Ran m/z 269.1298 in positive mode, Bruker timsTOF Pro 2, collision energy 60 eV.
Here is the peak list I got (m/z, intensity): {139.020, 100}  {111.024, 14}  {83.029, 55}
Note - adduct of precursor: [M+H]+
Write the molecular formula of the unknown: C13H17FN2O3
Structure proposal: O=C(CCNC(=O)c1c(O)cccc1F)NCCC
